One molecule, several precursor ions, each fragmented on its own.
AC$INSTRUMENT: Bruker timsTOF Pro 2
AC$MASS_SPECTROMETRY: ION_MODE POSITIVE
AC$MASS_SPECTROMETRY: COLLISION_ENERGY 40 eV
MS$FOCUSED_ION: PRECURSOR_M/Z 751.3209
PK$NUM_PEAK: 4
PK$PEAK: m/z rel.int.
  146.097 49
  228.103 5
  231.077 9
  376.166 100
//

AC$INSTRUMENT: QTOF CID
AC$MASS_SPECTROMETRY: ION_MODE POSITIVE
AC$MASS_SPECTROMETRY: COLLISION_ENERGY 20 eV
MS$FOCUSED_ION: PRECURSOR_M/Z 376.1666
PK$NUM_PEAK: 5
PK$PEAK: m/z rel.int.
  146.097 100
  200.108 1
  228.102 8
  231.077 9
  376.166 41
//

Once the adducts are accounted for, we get 375.1568 from 751.3209 as [2M+H]+; 375.1593 from 376.1666 as [M+H]+.
Formula: C22H21N3O3
Fragments: from the [M+H]+ precursor, 231.077 C12H11N2O3+, 228.102 C14H14NO2+, 146.097 C10H12N+
Name: 4-[1-(2,3-dihydro-1H-inden-5-yl)-5-oxopyrrolidine-3-carbonyl]-1,2,3,4-tetrahydroquinoxalin-2-one
Smiles: O=C1CN(C(=O)C2CC(=O)N(c3ccc4c(c3)CCC4)C2)c2ccccc2N1
